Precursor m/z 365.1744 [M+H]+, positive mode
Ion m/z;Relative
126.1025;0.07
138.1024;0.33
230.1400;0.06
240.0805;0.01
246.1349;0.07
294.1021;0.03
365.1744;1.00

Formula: C16H24N6O2S
Precursor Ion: C16H25N6O2S+
Fragments: 230.1400 C12H16N5+, 138.1024 C7H12N3+, 126.1025 C6H12N3+
Smiles: CC(C)c1nnc(CNc2ccc(S(=O)(=O)N3CCCC3)cn2)n1C
Instrument: Orbitrap ID-X
Collision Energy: 20% (normalized)
